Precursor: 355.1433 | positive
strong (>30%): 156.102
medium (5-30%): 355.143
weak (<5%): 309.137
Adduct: [M+H]+
Neutral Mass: 354.1346
Candidate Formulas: C13H24FN2O6P (+1.2 ppm), C18H18F4N2O (+1.4 ppm), C17H23ClN2O4 (+3.9 ppm), C15H25ClF2N2OS (+4.5 ppm); 77 CHNOPSFCl formulas within 10 ppm
Formula: C17H23ClN2O4
Fragments: 156.102 C8H14NO2+
Name: 1-{1-[(4-chloro-2-methoxy-5-methylphenyl)carbamoyl]ethyl}-3-methylpyrrolidine-3-carboxylic acid
Smiles: c1(C)cc(NC(=O)C(C)N2CCC(C)(C(=O)O)C2)c(OC)cc1Cl
Instrument: Bruker timsTOF Pro 2
Collision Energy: 20 eV
